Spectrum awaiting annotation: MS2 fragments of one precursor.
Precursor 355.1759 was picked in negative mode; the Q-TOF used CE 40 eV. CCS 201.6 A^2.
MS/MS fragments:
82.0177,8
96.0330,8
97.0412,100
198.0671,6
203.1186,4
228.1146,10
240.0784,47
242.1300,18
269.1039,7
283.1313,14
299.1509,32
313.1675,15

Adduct [M-H]- -> M = 355.1759 + 1.0073 = 356.1832 Da
Got 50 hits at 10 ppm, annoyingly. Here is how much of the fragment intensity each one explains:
C12H21FN10O2 -0.3 ppm, 98%
C17H23F3N4O +2.2 ppm, 98%
C15H20N10O +2.9 ppm, 100%
C19H24N4O3 -4.7 ppm, 100%
C10H20F4N10 +6.5 ppm, 98%
Candidates C19H24N4O3 and C15H20N10O explain the spectrum equally; C19H24N4O3 is correct (-4.7 ppm, RDBE 10).
How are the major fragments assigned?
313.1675 C17H21N4O2-, loss of C2H2O
299.1509 C16H19N4O2-, loss of C3H4O
242.1300 C14H16N3O-, loss of C5H7NO2
240.0784 C13H10N3O2-, loss of C6H13NO
97.0412 C4H5N2O-, loss of C15H18N2O2
Proposed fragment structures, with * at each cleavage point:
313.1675 *Cc1cc(NC(C)C(=O)Nc2cc(C)on2)ccc1N(*)CCC
299.1509 *c1cc(NC(C)C(=O)Nc2cc(C)on2)ccc1N(*)CCC
240.0784 *c1ccc(NC(C)C(=O)Nc2cc(C)on2)cc1*
97.0412 *Nc1cc(C)on1
Record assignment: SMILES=CCCN1C(=O)CCc2cc(NC(C)C(=O)Nc3cc(C)on3)ccc21; formula=C19H24N4O3
Be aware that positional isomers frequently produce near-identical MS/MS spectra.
